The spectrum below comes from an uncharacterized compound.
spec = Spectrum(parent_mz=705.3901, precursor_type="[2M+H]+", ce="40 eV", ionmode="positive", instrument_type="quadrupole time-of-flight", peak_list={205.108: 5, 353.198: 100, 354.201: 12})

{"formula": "C20H24N4O2", "smiles": "O=C(NC1CCN(c2cccnn2)CC1)C1(O)CCc2ccccc2C1"}
